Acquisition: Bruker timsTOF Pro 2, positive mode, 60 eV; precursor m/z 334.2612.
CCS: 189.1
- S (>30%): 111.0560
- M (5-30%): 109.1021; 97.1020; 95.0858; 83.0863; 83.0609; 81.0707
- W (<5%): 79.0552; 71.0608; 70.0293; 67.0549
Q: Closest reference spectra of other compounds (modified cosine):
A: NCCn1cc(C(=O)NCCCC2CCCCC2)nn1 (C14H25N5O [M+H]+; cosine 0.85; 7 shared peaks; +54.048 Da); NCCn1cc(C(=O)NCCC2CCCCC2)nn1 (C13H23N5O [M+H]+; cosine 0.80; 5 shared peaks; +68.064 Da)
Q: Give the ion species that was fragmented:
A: [M+H]+
Q: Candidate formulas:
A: C16H36N3O2P (-1.8 ppm), C17H36ClN3O (-2.3 ppm), C18H31N5O (+3.2 ppm), C18H39NS2 (+4.6 ppm), C17H35NO5 (+7.2 ppm); 7 CHNOPSFCl formulas within 10 ppm
Q: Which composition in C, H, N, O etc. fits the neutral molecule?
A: C18H31N5O
Q: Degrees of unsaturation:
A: 6
Q: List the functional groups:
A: amide, primary amine
Q: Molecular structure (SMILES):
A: NCCn1cc(C(=O)NCC2(C3CCCCC3)CCCCC2)nn1
Q: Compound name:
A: 1-(2-aminoethyl)-N-({[1,1'-bi(cyclohexane)]-1-yl}methyl)-1H-1,2,3-triazole-4-carboxamide
